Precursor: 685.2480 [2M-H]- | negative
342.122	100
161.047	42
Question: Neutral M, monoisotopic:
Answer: 343.1281
Question: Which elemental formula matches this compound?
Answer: C16H17N5O4
Question: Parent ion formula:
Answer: C32H33N10O8-
Question: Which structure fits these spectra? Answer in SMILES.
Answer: NC(=O)c1cnn2c(C(=O)N3CC4CCCC4(C(=O)O)C3)ccnc12
Question: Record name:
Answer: (3aS,6aR)-2-{3-carbamoylpyrazolo[1,5-a]pyrimidine-7-carbonyl}-octahydrocyclopenta[c]pyrrole-3a-carboxylic acid
Question: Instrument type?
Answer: Bruker timsTOF Pro 2
Question: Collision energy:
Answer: stepped 20/40/60 eV
Question: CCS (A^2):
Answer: 257.0
